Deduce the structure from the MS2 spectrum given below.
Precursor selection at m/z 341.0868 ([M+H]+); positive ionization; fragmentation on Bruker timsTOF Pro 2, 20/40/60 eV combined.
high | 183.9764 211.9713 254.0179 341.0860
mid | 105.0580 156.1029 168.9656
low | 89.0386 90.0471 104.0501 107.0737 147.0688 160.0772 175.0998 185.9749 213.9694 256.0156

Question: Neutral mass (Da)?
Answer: 340.0786
Question: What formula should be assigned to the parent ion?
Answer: C15H22BrN2O2+
Question: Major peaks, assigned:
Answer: 254.0179 C11H13BrNO+, 211.9713 C8H7BrNO+, 183.9764 C7H7BrN+
Question: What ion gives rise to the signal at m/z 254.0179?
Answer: C11H13BrNO+
Question: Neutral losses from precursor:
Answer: C4H9NO (morpholine) to 254.0179
Question: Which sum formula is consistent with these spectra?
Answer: C15H21BrN2O2
Question: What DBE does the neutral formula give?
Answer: 6
Question: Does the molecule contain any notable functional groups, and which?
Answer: amide, tertiary amine, benzene ring, morpholine, aryl bromide
Question: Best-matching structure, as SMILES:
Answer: Cc1cc(Br)ccc1NC(=O)CCCN1CCOCC1
Question: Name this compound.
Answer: N-(4-bromo-2-methylphenyl)-4-(morpholin-4-yl)butanamide
